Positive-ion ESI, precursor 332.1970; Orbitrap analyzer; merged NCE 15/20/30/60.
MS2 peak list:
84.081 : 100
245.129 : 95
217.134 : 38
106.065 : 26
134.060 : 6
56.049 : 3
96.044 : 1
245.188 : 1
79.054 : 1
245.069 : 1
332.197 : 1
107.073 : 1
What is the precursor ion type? [M+H]+. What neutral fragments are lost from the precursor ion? C4H9NO (morpholine) to 245.129. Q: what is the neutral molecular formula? C18H25N3O3. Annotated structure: CC(C(=O)N1CCCCC1C(=O)N1CCOCC1)c1cccnc1.
